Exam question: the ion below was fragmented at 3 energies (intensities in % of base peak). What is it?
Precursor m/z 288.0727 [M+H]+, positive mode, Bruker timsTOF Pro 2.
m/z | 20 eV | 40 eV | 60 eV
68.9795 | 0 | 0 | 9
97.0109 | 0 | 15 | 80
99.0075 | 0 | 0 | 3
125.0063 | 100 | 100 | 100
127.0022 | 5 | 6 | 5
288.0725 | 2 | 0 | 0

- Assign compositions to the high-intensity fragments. 125.0063 C6H5OS+; 97.0109 C5H5S+
- Suggest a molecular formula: C12H17NO3S2
- Top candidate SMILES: Cc1cscc1C(=O)N1CCS(=O)(=O)C(C)C1C
